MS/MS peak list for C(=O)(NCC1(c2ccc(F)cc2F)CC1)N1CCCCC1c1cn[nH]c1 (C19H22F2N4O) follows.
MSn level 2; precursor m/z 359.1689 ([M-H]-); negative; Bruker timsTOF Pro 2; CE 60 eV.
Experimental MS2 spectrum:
{"mz_values": [67.030, 93.044, 106.054, 113.040, 119.060, 133.046, 134.040, 147.048, 150.104, 160.056, 162.071, 176.084], "intensity_values": [10, 6, 100, 21, 17, 25, 4, 7, 44, 17, 22, 9], "annotation": ["C3H3N2-", "C5H5N2-", "C6H6N2-", "C9H5-", "C7H7N2-", "C9H6F-", "C8H5FN-", "", "C8H12N3-", "C10H7FN-", "C10H9FN-", "C9H10N3O-"]}
CCS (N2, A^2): 181.5
